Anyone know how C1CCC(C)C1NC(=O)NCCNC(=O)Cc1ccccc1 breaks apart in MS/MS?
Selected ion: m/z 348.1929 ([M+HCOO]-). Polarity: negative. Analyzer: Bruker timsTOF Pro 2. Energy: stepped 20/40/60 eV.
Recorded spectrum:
FAINT, ≤ 5 %: 203.083 [C11H11N2O2-], 210.126 [C10H16N3O2-]
MODERATE, 5–30 %: 348.193
INTENSE, > 30 %: 91.054 [C7H7-], 177.103 [C10H13N2O-], 302.187 [C17H24N3O2-]
CCS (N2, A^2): 200.3
